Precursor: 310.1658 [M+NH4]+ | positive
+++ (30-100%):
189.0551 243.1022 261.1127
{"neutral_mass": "292.1311", "candidate_formulas": "C17H24S2 (+0.1 ppm), C13H21FO6 (-0.8 ppm), C9H17F5N4O (-1.0 ppm), C16H20O5 (+3.1 ppm), C14H22F2O2S (+3.8 ppm); 12 CHNOPSFCl formulas within 5 ppm", "formula": "C16H20O5", "class": "Coumarins and derivatives", "groups": "alcohol; methoxy; benzene ring", "name": "8-(2-hydroxy-3-methoxy-3-methylbutyl)-7-methoxychromen-2-one", "smiles": "COc1ccc2ccc(=O)oc2c1CC(O)C(C)(C)OC", "instrument": "Orbitrap ID-X", "collision_energy": "20% (normalized)"}
